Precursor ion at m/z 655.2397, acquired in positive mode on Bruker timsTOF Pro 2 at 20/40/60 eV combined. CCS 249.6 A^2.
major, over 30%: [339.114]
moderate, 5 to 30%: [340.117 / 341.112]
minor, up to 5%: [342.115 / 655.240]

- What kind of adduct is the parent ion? [2M+Na]+
- Give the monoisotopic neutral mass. 316.1245
- Chemical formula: C17H20N2O2S
